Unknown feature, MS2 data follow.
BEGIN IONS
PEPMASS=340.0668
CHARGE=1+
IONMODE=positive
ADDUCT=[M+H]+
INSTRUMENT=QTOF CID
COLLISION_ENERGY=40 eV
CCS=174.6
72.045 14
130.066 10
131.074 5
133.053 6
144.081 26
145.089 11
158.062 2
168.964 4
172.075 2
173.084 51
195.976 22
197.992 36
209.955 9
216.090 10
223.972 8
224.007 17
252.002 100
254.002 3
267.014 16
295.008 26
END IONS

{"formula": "C14H18BrN3O2", "smiles": "Cc1cc(N2CCC(NC(=O)N(C)C)C2=O)ccc1Br"}
